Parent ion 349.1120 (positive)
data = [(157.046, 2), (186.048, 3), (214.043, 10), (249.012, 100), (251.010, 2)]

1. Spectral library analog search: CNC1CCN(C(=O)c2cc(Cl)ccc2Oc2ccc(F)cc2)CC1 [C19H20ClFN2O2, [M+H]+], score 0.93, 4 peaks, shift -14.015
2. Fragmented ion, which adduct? [M+H]+
3. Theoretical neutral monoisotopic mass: 348.1041
4. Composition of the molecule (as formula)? C18H18ClFN2O2
5. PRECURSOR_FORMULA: C18H19ClFN2O2+
6. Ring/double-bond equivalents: 10
7. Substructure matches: amide, primary amine, benzene ring, pyrrolidine, aryl fluoride, aryl chloride
8. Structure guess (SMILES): NCC1CCN(C(=O)c2cc(Cl)ccc2Oc2ccc(F)cc2)C1
9. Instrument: Bruker timsTOF Pro 2
10. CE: 40 eV
11. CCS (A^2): 181.2
